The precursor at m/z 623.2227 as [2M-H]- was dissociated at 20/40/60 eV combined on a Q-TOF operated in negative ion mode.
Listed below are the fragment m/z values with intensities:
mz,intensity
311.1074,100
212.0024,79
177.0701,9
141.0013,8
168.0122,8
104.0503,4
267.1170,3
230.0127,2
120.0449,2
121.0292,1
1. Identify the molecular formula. C14H20N2O4S
2. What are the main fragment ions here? 311.1074 C14H19N2O4S-, 212.0024 C8H6NO4S-, 177.0701 C6H13N2O2S-, 168.0122 C7H6NO2S-, 104.0503 C7H6N-
3. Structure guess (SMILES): CCN(CC1CC1)S(=O)(=O)NCc1cccc(C(=O)O)c1
